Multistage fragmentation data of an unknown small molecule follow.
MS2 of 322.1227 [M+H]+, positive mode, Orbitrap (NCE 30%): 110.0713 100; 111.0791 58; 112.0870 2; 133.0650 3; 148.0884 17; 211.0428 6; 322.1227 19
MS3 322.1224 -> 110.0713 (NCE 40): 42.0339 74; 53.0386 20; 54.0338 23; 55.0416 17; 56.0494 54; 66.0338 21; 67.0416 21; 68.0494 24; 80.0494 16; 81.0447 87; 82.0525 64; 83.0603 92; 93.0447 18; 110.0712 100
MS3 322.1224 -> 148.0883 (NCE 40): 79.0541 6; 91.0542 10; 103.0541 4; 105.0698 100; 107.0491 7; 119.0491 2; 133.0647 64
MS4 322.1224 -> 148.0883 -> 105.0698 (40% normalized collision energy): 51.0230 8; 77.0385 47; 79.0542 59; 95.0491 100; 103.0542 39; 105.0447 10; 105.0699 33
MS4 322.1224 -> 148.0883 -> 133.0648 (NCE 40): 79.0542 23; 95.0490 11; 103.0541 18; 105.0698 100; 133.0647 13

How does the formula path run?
C15H20N3O3S+ -(C10H12O3S)-> C5H8N3+
C15H20N3O3S+ -(C5H8N3O2S)-> C10H12O+ -(C2H3O)-> C8H9+
C15H20N3O3S+ -(C5H8N3O2S)-> C10H12O+ -(CH3)-> C9H9O+
- What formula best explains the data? C15H19N3O3S
- Please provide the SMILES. CN(c1ccn(C)n1)S(=O)(=O)c1ccc2c(c1)CC(C)(C)O2
